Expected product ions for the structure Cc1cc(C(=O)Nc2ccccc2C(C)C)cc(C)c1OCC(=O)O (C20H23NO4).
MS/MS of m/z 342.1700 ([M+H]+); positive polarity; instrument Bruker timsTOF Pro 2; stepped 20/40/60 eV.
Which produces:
Tall (30-100%): [149.0603; 207.0661; 300.1238; 342.1707]
Medium (5-30%): [77.0394; 91.0550; 105.0706; 121.0653; 135.0809; 137.0602; 148.0525]
Short (0-5%): [93.0708; 103.0548; 144.0813]
CCS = 188.2
